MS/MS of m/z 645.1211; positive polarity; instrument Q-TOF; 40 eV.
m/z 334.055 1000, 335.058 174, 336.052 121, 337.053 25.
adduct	[2M+Na]+
formula	C14H17NO3S2
fragments	334.055 C14H17NNaO3S2+
